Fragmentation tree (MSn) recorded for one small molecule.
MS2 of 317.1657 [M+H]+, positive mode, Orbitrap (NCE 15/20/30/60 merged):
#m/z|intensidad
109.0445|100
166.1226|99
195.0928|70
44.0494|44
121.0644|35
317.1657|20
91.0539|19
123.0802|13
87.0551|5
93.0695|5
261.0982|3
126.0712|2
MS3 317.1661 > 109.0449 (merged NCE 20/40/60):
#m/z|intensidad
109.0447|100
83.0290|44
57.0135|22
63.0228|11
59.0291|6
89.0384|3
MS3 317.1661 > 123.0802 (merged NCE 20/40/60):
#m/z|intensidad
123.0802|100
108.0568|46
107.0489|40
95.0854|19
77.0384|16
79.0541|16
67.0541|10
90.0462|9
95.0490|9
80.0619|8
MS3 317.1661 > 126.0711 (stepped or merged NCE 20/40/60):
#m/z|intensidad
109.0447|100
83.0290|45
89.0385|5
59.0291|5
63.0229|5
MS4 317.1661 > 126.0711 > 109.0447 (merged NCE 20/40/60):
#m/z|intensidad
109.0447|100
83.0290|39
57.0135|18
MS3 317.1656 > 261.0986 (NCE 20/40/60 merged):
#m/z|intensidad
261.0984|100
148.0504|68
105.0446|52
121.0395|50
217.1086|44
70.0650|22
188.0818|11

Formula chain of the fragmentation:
C18H22FN2O2+ -(C11H16N2O2)-> C7H6F+
C18H22FN2O2+ -(C10H11FN2O)-> C8H11O+
C18H22FN2O2+ -(C11H13NO2)-> C7H9FN+ -(H3N)-> C7H6F+
1. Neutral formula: C18H21FN2O2
2. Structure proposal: Cc1cc(C)cc(OCCNC(=O)NCc2ccc(F)cc2)c1
